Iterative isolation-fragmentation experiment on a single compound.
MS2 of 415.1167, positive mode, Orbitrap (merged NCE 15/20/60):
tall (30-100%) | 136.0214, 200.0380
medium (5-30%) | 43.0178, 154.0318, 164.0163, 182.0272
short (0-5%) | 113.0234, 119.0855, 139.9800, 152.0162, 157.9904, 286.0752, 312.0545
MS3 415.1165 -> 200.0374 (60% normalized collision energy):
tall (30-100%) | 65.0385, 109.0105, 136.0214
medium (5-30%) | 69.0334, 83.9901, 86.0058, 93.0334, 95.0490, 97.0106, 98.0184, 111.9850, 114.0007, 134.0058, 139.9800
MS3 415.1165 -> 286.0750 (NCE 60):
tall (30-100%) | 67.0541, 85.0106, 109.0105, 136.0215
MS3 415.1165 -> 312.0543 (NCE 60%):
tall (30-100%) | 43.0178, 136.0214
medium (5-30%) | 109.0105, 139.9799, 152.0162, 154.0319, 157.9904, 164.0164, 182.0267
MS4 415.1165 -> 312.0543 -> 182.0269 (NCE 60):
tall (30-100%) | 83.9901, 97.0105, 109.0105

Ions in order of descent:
C17H23N2O8S+ -(C9H13NO5)-> C8H10NO3S+
C17H23N2O8S+ -(C5H7NO3)-> C12H16NO5S+
C17H23N2O8S+ -(C4H9NO2)-> C13H14NO6S+ -(C5H6O4)-> C8H8NO2S+
adduct	[M+NH4]+
formula	C17H19NO8S
class	Carboxylic acids and derivatives / Amino acids, peptides, and analogues
name	Faropenem daloxate
smiles	Cc1oc(=O)oc1COC(=O)C1=C(C2CCCO2)SC2C(C(C)O)C(=O)N12
